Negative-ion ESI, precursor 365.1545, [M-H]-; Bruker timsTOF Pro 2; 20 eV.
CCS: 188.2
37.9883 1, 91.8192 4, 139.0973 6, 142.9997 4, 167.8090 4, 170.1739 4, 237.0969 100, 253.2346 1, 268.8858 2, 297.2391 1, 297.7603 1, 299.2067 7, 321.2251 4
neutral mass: 366.1613
formula: C18H26N2O4S
smiles: CNC(=O)CCNC(=O)C1(S(=O)(=O)c2cc(C)ccc2C)CCCC1
